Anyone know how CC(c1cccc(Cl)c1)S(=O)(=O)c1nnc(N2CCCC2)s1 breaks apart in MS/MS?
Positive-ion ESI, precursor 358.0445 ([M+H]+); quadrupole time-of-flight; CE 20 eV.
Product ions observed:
```
97.0764(100)
114.0379(11)
139.0319(4) = C6H7N2S+
156.0599(11) = C6H10N3S+
202.0106(3) = C6H8N3OS2+
220.0215(24)
294.0832(22)
358.0450(28) = C14H17ClN3O2S2+
```
